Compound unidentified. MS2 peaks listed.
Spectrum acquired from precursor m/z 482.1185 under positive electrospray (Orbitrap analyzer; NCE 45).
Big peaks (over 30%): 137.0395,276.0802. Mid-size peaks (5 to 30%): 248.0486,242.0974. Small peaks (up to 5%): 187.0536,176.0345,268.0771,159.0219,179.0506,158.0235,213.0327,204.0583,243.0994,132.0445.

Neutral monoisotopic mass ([M+H]+): 482.1185 - 1.0073 = 481.1112 Da
Mass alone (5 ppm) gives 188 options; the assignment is C24H20FN3O5S, error +0.9 ppm, RDBE 16.
Subformula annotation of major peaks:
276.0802 C13H14N3O2S+, loss of C11H7FO3
248.0486 C11H10N3O2S+, loss of C13H11FO3
242.0974 C15H13FNO+, loss of C9H8N2O4S
187.0536 C7H11N2O2S+, loss of C17H10FNO3
137.0395 C8H6FO+, loss of C16H15N3O4S
Matched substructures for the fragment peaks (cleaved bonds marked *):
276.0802 *C(c1cccnc1)N(*)c1nc(C)c(C(=O)OCC)s1
242.0974 *C(=C(O)c1ccc(C)c(F)c1)C(*)c1cccnc1
187.0536 *N(*)c1nc(C)c(C(=O)OCC)s1
ID: CCOC(=O)c1sc(N2C(=O)C(=O)C(=C(O)c3ccc(C)c(F)c3)C2c2cccnc2)nc1C  FORMULA: C24H20FN3O5S
